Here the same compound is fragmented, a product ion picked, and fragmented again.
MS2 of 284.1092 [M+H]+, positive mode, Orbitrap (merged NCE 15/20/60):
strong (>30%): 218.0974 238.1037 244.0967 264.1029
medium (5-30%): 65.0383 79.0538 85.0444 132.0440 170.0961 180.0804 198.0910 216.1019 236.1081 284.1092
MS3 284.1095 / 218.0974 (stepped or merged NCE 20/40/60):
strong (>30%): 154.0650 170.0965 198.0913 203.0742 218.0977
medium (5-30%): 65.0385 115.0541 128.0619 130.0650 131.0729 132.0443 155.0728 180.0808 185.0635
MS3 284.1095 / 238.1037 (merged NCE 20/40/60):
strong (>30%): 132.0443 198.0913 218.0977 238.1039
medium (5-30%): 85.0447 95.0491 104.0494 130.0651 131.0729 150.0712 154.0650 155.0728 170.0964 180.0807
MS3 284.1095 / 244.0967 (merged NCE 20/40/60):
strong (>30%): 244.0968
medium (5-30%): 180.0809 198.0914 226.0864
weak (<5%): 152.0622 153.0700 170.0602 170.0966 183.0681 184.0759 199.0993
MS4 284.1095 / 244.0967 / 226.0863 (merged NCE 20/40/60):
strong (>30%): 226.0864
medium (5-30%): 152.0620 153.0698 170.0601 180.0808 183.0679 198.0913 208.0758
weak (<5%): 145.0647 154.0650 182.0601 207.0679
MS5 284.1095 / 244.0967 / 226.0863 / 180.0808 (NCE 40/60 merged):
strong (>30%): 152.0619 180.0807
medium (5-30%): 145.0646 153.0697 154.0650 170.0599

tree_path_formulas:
C14H16F2NO3+, minus CH3FO2 gives C13H13FNO+
C14H16F2NO3+, minus CH2O2 gives C13H14F2NO+
C14H16F2NO3+, minus F2H2 gives C14H14NO3+, minus H2O gives C14H12NO2+, minus CH2O2 gives C13H10N+
Formula: C14H15F2NO3
Smiles: c1ccc(CC(=O)O)cc1NC(=O)C1(C(C)(F)F)CC1
